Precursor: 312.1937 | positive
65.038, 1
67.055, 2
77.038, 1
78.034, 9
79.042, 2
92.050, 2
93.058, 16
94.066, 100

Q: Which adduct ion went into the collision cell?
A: [M+H]+
Q: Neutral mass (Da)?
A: 311.1858
Q: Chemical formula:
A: C16H21N7
Q: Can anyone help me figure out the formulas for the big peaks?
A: 94.066 C6H8N+; 93.058 C6H7N+; 78.034 C5H4N+
Q: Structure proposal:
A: Cc1nc2cncc(N3CCN(Cc4ccn(C)c4)CC3)n2n1
Q: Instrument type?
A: Bruker timsTOF Pro 2
Q: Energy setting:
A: 60 eV
Q: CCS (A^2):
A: 174.6
